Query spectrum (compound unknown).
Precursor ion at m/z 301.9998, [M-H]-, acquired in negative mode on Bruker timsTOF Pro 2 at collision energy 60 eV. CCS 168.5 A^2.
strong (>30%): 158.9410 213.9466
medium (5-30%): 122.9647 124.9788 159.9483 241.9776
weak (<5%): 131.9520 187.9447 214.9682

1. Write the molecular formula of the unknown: C12H11Cl2NO4
2. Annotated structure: COc1c(Cl)cc(C(=O)NC2(C(=O)O)CC2)cc1Cl
